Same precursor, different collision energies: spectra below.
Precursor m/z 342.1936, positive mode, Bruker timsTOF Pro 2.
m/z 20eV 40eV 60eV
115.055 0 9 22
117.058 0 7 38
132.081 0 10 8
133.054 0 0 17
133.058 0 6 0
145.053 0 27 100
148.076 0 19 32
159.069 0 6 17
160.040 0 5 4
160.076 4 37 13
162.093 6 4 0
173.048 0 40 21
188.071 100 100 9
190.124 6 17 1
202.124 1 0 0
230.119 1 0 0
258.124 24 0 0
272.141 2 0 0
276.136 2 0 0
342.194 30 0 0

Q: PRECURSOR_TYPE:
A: [M+H]+
Q: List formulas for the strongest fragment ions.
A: 258.124 C14H16N3O2+; 173.048 C8H5N4O+; 159.069 C8H7N4+; 115.055 C9H7+
Q: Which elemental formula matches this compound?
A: C18H23N5O2
Q: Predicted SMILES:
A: CCc1c(C(=O)NCC(C)C#N)nnn1-c1ccc(OC(C)C)cc1
